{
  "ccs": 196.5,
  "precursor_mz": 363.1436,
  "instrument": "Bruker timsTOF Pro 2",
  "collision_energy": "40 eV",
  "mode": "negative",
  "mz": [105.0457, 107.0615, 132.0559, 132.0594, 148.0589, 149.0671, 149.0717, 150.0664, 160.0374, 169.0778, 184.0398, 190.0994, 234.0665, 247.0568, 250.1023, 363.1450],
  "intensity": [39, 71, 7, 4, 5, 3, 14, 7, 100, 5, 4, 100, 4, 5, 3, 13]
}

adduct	[M-H]-
candidate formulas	C18H19F3N4O (-0.6 ppm), C15H29ClN4S2 (-3.7 ppm), C18H25ClN4S (+5.6 ppm), C20H28O2S2 (-6.0 ppm), C10H20F4N6O4 (+7.3 ppm); 85 CHNOPSFCl formulas within 10 ppm
formula	C18H19F3N4O
fragments	234.0665 C14H8N3O-, 190.0994 C10H12N3O-, 160.0374 C7H5F3N-, 150.0664 C7H8N3O-, 149.0717 C8H9N2O-, 132.0559 C7H6N3-, 107.0615 C6H7N2-, 105.0457 C6H5N2-
smiles	O=C(NC1CCN(c2ccccc2C(F)(F)F)C1)c1n[nH]c2c1CCC2
